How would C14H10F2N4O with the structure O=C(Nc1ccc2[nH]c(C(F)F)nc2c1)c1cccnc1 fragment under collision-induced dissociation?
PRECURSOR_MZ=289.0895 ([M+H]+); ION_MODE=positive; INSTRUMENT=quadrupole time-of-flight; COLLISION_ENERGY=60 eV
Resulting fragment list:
high [over 30%]: 78.0341 [C5H4N+]
mid [5 to 30%]: 136.0441 / 80.0494 [C5H6N+] / 106.0298 [C6H4NO+] / 163.0539 / 132.0559 [C7H6N3+] / 183.0601 / 156.0509 / 165.0457 / 145.0400 [C8H5N2O+] / 117.0454 / 105.0450 [C6H5N2+]
low [up to 5%]: 133.0652 / 143.0488 / 167.0434 [C8H5F2N2+] / 116.0361 [C7H4N2+] / 90.0334 [C6H4N+] / 63.0241 / 170.0369 [C9H4N3O+]
